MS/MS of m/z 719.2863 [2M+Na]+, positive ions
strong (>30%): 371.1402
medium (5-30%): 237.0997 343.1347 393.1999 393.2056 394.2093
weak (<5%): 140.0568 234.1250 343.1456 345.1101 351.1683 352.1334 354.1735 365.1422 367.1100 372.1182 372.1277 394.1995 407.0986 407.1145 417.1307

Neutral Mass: 348.1485
Formula: C18H21FN2O4
Groups: carboxylic acid; amide; lactam; benzene ring
Smiles: c1(C(C(=O)O)N2CCC(NC(=O)C3(CF)CCC3)C2=O)ccccc1
Name: 2-{3-[1-(fluoromethyl)cyclobutaneamido]-2-oxopyrrolidin-1-yl}-2-phenylacetic acid
Instrument: Bruker timsTOF Pro 2
Collision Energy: 60 eV
Ccs: 265.4
